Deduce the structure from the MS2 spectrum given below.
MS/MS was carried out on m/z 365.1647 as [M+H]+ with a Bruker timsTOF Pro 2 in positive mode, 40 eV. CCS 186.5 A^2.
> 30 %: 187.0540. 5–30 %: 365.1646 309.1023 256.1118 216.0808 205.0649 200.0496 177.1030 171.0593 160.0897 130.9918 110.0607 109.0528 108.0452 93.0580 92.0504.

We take [M+H]+, so the intact neutral weighs 365.1647 - 1.0073 = 364.1574 Da.
Mass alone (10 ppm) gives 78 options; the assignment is C17H24N4O3S, error +1.4 ppm, RDBE 8.
What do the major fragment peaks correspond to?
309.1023 C13H17N4O3S+, loss of butene (C4H8)
177.1030 C10H13N2O+, loss of C7H12N2O2S
171.0593 C7H11N2OS+, loss of C10H14N2O2
110.0607 C6H8NO+, loss of C11H17N3O2S
108.0452 C6H6NO+, loss of C11H19N3O2S
93.0580 C6H7N+, loss of C11H18N3O3S
92.0504 C6H6N+, loss of C11H19N3O3S
Parts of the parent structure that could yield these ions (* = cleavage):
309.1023 *n1cnc(S(=O)(=O)N2CCC(OCc3ccncc3)C2)c1
177.1030 *N1CCC(OCc2ccncc2)C1
110.0607 *OCc1ccncc1
108.0452 *OCc1ccncc1
Pretty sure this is CC(C)Cn1cnc(S(=O)(=O)N2CCC(OCc3ccncc3)C2)c1 - formula checks out as C17H24N4O3S.
